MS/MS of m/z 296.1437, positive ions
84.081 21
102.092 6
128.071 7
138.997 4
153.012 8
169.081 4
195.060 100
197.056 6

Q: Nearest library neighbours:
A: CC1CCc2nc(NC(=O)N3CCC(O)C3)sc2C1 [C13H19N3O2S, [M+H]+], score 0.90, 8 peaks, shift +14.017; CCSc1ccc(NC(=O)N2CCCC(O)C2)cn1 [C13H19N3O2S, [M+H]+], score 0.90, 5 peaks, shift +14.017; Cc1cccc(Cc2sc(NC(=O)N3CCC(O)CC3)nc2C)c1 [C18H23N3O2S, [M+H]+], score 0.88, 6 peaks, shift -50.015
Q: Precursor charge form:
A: [M+H]+
Q: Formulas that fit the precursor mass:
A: C14H21N3O2S (+3.3 ppm), C13H23ClFNO3 (+4.7 ppm), C6H17F4N7O2 (-5.3 ppm), C9H19F2N7S (-9.0 ppm); 23 CHNOPSFCl formulas within 10 ppm
Q: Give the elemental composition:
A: C14H21N3O2S
Q: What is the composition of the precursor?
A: C14H22N3O2S+
Q: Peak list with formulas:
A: 195.060 C9H11N2OS+; 153.012 C6H5N2OS+; 128.071 C6H10NO2+; 102.092 C5H12NO+; 84.081 C5H10N+
Q: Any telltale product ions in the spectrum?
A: 84.081 = tetrahydropyridinium (piperidine type)
Q: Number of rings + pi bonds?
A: 6
Q: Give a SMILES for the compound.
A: CC1CCc2nc(NC(=O)N3CCC(O)CC3)sc2C1
Q: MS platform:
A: Bruker timsTOF Pro 2
Q: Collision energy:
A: 40 eV
Q: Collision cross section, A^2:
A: 173.8
